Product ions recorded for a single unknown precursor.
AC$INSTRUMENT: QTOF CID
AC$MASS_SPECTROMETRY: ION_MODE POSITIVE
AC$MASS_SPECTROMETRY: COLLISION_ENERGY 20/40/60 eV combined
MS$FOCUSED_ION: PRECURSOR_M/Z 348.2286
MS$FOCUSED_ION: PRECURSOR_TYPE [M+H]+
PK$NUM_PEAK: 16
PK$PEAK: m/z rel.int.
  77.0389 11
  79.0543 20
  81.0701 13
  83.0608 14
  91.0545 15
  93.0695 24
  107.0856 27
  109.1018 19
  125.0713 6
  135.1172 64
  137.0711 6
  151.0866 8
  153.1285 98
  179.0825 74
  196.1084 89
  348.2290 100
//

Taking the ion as [M+H]+, the neutral mass is 348.2286 - 1.0073 = 347.2213 Da.
Against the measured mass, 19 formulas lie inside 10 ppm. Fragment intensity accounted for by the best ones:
C12H29N9OS -0.7 ppm, 100%
C19H29N3O3 +1.2 ppm, 100%
C14H30ClN7O +3.7 ppm, 92%
C13H30N7O2P +4.2 ppm, 85%
Rather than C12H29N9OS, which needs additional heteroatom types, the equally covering C19H29N3O3 is selected (+1.2 ppm, RDBE 7).
Top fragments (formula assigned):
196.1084 C9H14N3O2+, loss of C10H16O
179.0825 C9H11N2O2+, loss of C10H19NO
153.1285 C10H17O+, loss of C9H13N3O2
135.1172 C10H15+, loss of C9H15N3O3
109.1018 C8H13+, loss of C11H17N3O3
107.0856 C8H11+, loss of C11H19N3O3
93.0695 C7H9+, loss of C12H21N3O3
91.0545 C7H7+, loss of C12H23N3O3
79.0543 C6H7+, loss of C13H23N3O3
Bond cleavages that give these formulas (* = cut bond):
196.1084 *NC(=O)CCCc1nc(C2CC2)no1
179.0825 *C(=O)CCCc1nc(C2CC2)no1
153.1285 *C1CCOC2(CCCCC2)C1
93.0695 *CC1(*)CCCCC1
ID: O=C(CCCc1nc(C2CC2)no1)NC1CCOC2(CCCCC2)C1  FORMULA: C19H29N3O3
